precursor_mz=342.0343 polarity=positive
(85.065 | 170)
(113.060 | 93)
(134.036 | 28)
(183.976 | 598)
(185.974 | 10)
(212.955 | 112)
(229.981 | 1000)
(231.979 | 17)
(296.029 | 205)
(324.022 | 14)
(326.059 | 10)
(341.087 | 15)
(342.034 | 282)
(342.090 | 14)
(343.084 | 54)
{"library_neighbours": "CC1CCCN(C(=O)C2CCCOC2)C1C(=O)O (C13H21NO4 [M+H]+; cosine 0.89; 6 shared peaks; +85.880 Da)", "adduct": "[M+H]+", "formula": "C14H16BrNO4", "smiles": "O=C(NC(C(=O)O)c1ccccc1Br)C1CCOCC1", "instrument": "Bruker timsTOF Pro 2", "collision_energy": "20 eV", "ccs": "165.9"}
